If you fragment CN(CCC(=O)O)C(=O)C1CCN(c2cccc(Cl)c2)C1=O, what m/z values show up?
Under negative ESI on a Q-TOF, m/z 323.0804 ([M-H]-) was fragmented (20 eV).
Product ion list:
strong (>30%): 102.055 103.057 194.038 323.079
weak (<5%): 46.029 119.122 191.056
CCS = 187.6
